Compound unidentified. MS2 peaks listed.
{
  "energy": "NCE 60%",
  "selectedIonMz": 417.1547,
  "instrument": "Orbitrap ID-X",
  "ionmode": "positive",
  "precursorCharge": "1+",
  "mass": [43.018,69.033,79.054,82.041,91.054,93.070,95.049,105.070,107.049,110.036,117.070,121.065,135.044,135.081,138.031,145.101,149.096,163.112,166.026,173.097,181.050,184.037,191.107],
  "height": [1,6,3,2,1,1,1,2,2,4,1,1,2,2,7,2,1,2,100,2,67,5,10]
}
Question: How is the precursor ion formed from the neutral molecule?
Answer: [M+H]+
Question: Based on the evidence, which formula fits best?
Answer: C22H24O8
Question: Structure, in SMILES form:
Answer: CC=CC1=CC2=C(CO1)C(=O)C(C)(O)C(OC(=O)c1c(O)cc(OC)c(O)c1C)C2
